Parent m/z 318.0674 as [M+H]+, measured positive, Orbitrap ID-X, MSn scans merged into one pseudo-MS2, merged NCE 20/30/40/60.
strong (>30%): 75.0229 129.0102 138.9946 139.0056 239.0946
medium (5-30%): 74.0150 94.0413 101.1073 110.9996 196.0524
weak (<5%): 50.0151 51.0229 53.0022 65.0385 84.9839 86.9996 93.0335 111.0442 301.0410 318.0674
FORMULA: C12H16ClN3O3S
FRAGMENTS: 239.0946 C12H16ClN2O+, 196.0524 C10H11ClNO+, 138.9946 C7H4ClO+, 75.0229 C6H3+, 74.0150 C6H2+
SMILES: NS(=O)(=O)N1CCCN(C(=O)c2ccc(Cl)cc2)CC1
